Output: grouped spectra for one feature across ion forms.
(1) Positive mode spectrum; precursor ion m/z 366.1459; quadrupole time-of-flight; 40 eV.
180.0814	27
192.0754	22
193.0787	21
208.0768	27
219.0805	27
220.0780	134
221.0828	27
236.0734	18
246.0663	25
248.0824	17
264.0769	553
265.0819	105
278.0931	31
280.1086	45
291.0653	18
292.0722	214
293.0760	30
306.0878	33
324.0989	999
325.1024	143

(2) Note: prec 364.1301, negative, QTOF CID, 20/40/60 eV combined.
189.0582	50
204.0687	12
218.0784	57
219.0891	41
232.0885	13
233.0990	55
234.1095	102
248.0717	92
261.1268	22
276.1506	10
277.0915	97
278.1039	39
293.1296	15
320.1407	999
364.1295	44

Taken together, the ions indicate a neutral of 365.1386 from 366.1459 as [M+H]+, 365.1374 from 364.1301 as [M-H]-.
formula: C20H19N3O4
fragments: from the [M+H]+ precursor, 324.0989 C17H14N3O4+, 306.0878 C17H12N3O3+, 292.0722 C16H10N3O3+, 280.1086 C16H14N3O2+, 264.0769 C15H10N3O2+
smiles: COC(=O)c1ccc(C=Cc2cc(C(=O)O)c3cnn(C(C)C)c3n2)cc1
